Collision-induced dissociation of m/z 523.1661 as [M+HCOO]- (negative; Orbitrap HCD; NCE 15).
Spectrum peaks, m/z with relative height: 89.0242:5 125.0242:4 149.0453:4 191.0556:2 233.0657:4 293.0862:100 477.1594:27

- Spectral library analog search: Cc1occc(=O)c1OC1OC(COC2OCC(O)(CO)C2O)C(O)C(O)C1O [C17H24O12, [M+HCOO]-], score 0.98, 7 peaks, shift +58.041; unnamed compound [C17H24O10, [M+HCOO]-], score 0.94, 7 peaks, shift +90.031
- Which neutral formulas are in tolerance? C20H30O13 (-1.6 ppm), C16H35ClN4O6S2 (-1.6 ppm), C18H30ClF3N2O7 (-3.1 ppm), C24H29Cl2FN4O (-4.9 ppm); 164 CHNOPSFCl formulas within 5 ppm
- So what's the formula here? C20H30O13
- Total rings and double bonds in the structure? 6
- Name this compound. Kelampayoside A
- Output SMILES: COc1cc(OC2OC(COC3OCC(O)(CO)C3O)C(O)C(O)C2O)cc(OC)c1OC
